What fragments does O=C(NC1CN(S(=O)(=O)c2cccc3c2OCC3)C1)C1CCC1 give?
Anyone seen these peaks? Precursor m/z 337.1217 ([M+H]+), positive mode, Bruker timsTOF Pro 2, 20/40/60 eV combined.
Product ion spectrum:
strong (>30%): 91.054 183.012 337.122
medium (5-30%): 119.049 135.045 212.038
weak (<5%): 65.039 107.049 185.008 198.043 256.064 309.101
